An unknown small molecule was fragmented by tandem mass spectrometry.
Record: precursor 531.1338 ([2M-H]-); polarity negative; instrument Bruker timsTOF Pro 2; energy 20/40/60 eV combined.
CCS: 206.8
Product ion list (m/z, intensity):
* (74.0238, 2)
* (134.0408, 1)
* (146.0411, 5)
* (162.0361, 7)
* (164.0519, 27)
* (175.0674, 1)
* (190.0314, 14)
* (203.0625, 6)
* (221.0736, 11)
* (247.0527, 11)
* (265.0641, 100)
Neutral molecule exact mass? 266.0703
Which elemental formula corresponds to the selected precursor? C24H21F2N4O8-
Interpreted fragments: 247.0527 C12H8FN2O3-, 221.0736 C11H10FN2O2-, 164.0519 C9H7FNO-
What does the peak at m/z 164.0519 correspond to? C9H7FNO-
What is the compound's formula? C12H11FN2O4
Anyone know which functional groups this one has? carboxylic acid; amide; lactam; benzene ring; aryl fluoride
Structural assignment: O=C(O)CNC(=O)C1CC(=O)Nc2cc(F)ccc21
